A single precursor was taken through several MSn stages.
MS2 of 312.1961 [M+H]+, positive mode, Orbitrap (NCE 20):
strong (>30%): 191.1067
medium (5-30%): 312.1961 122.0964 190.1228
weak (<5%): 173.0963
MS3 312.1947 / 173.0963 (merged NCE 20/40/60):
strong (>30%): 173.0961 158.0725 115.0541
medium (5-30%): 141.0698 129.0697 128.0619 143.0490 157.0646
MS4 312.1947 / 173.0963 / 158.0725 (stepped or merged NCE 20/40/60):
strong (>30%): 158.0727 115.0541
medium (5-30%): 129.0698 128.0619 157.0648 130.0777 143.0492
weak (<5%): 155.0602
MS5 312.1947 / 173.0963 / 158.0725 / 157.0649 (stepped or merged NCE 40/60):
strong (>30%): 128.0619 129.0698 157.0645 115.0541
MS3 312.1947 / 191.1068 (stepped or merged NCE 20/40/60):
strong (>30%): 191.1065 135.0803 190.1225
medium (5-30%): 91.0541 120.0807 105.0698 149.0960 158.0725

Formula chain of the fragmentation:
C20H26NO2+, minus C8H13NO gives C12H13O+, minus CH3 gives C11H10O+, minus H gives C11H9O+
C20H26NO2+, minus C8H11N gives C12H15O2+
1. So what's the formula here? C20H25NO2
2. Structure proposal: COc1ccc(CCCC(=O)Nc2cc(C)ccc2C)cc1C
